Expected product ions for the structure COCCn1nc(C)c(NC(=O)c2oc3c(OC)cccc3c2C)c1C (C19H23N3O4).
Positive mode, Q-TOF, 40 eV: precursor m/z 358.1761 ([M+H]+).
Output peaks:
mz height label
189.055 100 C11H9O3+
175.040 26 C10H7O3+
358.177 15 C19H24N3O4+
164.082 12 C8H10N3O+
148.053 12 C7H6N3O+
168.114 12 C8H14N3O+
163.076 10 C10H11O2+
326.151 9 C18H20N3O3+
285.112 9
300.135 9 C16H18N3O3+
135.081 8 C9H11O+
270.098 7
298.119 5 C16H16N3O3+
133.066 5 C9H9O+
196.109 5 C9H14N3O2+
CCS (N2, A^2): 195.5
